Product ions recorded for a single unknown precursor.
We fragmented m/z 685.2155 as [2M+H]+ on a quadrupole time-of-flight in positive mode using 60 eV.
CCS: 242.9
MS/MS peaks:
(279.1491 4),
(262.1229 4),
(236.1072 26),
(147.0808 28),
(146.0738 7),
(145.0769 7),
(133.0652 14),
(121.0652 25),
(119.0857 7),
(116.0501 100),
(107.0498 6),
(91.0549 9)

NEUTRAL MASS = 342.1038
FRAGMENTS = 147.0808 C10H11O+, 133.0652 C9H9O+, 121.0652 C8H9O+, 116.0501 C8H6N+, 91.0549 C7H7+
FORMULA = C18H18N2O3S
RDBE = 11
SMILES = CC1c2ccccc2OC1CNS(=O)(=O)Cc1cccc(C#N)c1
NAME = 1-(3-cyanophenyl)-N-{[(2S,3R)-3-methyl-2,3-dihydro-1-benzofuran-2-yl]methyl}methanesulfonamide
